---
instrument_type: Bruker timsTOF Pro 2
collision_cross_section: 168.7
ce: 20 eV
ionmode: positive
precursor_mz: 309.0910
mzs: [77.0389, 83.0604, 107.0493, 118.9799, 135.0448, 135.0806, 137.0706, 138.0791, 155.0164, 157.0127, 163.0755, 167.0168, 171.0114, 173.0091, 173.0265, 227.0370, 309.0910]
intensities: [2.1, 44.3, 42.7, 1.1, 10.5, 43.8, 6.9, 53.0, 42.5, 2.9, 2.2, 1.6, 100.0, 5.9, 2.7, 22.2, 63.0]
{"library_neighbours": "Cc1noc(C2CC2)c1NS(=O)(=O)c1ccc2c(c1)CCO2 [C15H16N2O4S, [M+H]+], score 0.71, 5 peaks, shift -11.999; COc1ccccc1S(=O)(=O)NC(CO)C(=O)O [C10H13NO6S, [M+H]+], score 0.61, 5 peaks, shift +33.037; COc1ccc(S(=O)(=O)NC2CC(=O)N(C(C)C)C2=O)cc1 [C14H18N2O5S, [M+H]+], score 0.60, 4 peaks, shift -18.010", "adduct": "[M+H]+", "neutral_mass": "308.0831", "formula": "C14H16N2O4S", "precursor_ion": "C14H17N2O4S+", "fragments": "171.0114 C7H7O3S+, 155.0164 C7H7O2S+, 138.0791 C7H10N2O+, 107.0493 C7H7O+, 83.0604 C4H7N2+", "diagnostic_ions": "77.0389 = phenyl", "smiles": "c1(C(C)S(=O)(=O)c2cccc(OC)c2)nc(C2CC2)no1"}
